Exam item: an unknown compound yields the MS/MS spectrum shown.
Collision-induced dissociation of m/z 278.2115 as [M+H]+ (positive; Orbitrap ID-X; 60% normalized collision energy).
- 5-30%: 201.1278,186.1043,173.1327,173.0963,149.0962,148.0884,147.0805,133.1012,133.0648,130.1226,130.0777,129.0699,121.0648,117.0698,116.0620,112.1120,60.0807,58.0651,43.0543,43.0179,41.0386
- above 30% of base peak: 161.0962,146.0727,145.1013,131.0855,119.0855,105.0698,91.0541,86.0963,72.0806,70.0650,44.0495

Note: [M+H]+ assumed; M = 278.2115 - 1.0073 = 277.2042 Da.
Formula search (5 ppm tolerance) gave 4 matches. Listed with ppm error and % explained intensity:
C17H27NO2 +0.2 ppm, 95%
C10H27N7S -2.3 ppm, 31%
C12H28ClN5 +3.2 ppm, 35%
C14H28FNO3 -4.0 ppm, 33%
Alternative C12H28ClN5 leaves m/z 173.1327 unexplained; C17H27NO2 annotates it as C13H17+.
Note: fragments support C17H27NO2 best. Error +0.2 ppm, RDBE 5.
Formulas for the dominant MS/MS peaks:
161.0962 C11H13O+, loss of C6H15NO
145.1013 C11H13+, loss of C6H15NO2
131.0855 C10H11+, loss of C7H17NO2
105.0698 C8H9+, loss of C9H19NO2
91.0541 C7H7+, loss of C10H21NO2; benzyl/tropylium
86.0963 C5H12N+, loss of C12H16O2
72.0806 C4H10N+, loss of C13H18O2
70.0650 C4H8N+, loss of C13H20O2
44.0495 C2H6N+, loss of C15H22O2
Substructures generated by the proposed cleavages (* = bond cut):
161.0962 *COc1ccc(C)c2c1CCC2
131.0855 *c1ccc(C)c2c1CCC2
86.0963 *C(C)NC(C)C
Annotated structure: Zenidolol (C17H27NO2), Cc1ccc(OCC(O)C(C)NC(C)C)c2c1CCC2
